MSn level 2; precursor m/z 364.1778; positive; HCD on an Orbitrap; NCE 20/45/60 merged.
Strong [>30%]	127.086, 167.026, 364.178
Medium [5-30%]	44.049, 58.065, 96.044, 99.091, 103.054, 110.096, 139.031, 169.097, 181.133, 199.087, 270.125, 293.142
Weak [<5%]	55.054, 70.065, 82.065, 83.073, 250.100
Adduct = [M+H]+
Neutral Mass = 363.1714
Formula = C19H26ClN3O2
Fragments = 181.133 C10H17N2O+, 167.026 C9H8ClO+, 127.086 C6H11N2O+
Smiles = Cc1cc(Cl)c(C(=O)NC2CCN(C3CCN(C)C3=O)CC2)cc1C
Name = 2-chloro-4,5-dimethyl-N-[1-(1-methyl-2-oxopyrrolidin-3-yl)piperidin-4-yl]benzamide
